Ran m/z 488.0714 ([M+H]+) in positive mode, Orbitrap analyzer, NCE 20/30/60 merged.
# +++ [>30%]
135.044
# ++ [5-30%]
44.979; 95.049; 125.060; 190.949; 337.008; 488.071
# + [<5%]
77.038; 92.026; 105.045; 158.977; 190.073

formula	C22H19Cl2N5O2S
smiles	COc1ccc(C(=O)NCCc2nnc3ccc(SCc4ccc(Cl)cc4Cl)nn23)cc1
